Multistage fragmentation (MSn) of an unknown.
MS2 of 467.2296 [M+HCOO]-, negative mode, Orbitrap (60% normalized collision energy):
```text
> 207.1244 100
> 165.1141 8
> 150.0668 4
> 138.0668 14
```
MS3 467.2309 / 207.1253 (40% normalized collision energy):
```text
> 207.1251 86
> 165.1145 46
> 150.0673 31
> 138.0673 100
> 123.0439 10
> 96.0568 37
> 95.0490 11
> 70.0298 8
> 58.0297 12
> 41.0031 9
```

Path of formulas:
C25H31N4O5-, minus C15H16O4 gives C10H15N4O-
Question: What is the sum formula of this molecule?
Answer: C24H30N4O3
Question: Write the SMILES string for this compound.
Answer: CC(=O)Nc1cn[nH]c1C1CCCN(C(=O)Cc2coc3cc(C)c(C(C)C)cc23)C1
